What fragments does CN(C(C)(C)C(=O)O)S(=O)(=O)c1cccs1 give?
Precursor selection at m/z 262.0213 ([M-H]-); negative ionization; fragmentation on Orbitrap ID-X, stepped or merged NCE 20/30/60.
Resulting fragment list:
strong (>30%): 82.9955 146.9573 175.9837
medium (5-30%): 64.9697 96.9986 262.0206
weak (<5%): 63.9619 85.0290 91.9806
